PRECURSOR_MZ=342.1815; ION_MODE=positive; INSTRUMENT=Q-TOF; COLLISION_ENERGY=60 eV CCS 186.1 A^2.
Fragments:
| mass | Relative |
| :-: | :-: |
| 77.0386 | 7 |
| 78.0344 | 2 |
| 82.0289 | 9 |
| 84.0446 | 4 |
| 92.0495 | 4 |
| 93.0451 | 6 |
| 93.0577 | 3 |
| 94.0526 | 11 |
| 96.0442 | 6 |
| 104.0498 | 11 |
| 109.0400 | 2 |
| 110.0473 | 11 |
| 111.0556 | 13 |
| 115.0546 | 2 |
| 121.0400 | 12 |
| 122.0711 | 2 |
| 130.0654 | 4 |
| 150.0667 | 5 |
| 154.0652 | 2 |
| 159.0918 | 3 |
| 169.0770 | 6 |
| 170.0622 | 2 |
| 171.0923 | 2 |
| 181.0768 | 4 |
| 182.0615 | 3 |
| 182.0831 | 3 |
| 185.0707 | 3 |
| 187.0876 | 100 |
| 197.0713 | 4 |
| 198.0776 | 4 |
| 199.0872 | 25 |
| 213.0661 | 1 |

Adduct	[M+H]+
Formula	C19H23N3O3
Smiles	CC(C)(C)CC(=O)NCC(=O)Nc1cnccc1Oc1ccccc1
